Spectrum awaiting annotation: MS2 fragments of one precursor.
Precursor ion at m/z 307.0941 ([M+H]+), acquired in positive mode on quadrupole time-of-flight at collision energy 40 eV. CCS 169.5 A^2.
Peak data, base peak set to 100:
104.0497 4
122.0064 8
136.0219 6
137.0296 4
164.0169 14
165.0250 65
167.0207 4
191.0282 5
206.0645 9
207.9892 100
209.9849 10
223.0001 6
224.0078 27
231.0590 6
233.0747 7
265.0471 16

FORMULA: C15H18N2OS2
SMILES: C=CCn1c(SC(C)C)nc2sc3c(c2c1=O)CCC3
